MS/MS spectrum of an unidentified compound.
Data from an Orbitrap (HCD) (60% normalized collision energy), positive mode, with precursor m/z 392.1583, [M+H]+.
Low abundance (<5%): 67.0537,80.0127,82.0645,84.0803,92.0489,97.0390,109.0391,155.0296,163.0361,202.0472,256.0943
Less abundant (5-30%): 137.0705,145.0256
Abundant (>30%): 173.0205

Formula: C20H20F3N3O2
Structure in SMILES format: O=C(c1cccc(C(F)(F)F)c1)N1CCC(n2nc(C3CC3)ccc2=O)CC1
